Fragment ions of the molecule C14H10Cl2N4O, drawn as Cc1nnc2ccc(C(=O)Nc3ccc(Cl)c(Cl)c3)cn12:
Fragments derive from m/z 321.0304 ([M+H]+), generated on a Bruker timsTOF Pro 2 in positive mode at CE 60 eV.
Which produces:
92.0372=1.00 125.0027=0.48 132.0563=0.27[C7H6N3+] 132.9612=0.71 155.0605=0.36
159.9716=0.44[C6H4Cl2N+] 197.9878=0.48
CCS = 176.0
